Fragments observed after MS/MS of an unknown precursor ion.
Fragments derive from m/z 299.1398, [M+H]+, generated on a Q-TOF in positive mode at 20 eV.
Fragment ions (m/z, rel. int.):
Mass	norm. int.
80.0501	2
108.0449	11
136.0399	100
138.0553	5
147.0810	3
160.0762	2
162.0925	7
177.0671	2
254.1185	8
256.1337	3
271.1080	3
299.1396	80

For [M+H]+ the neutral molecule weighs 299.1398 - 1.0073 = 298.1325.
At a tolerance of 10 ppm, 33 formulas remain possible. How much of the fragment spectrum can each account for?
C10H18N8OS +0.3 ppm, 100%
C17H18N2O3 +2.6 ppm, 100%
C12H19ClN6O +5.5 ppm, 100%
C11H19N6O2P +6.1 ppm, 100%
Candidate C17H18N2O3 preferred (+2.6 ppm, RDBE 10); candidates such as C10H18N8OS achieve the same coverage only with more heteroatom kinds.
So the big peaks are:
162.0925 C10H12NO+, loss of C7H7NO2
138.0553 C7H8NO2+, loss of C10H11NO
136.0399 C7H6NO2+, loss of C10H13NO
108.0449 C6H6NO+, loss of C11H13NO2
Confirmed: COc1ccc2c(c1)CN(C(=O)c1ncoc1C1CC1)CC2 (C17H18N2O3).
